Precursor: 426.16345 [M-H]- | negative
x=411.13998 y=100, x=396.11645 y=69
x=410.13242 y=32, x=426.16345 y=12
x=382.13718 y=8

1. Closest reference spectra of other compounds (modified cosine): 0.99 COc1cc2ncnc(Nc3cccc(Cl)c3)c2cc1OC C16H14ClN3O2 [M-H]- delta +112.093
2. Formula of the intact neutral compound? C23H23F2N3O3
3. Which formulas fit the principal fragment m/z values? 411.13998 C22H19F2N3O3-, 410.13242 C22H18F2N3O3-, 396.11645 C21H16F2N3O3-
4. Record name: N-(3,4-DIFLUOROPHENYL)-6,7-DIMETHOXY-2-(PIPERIDINE-1-CARBONYL)QUINOLIN-4-AMINE
5. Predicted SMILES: n1c(C(=O)N2CCCCC2)cc(Nc2ccc(F)c(F)c2)c2cc(OC)c(OC)cc12
6. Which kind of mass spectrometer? Orbitrap ID-X
7. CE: 45% (normalized)
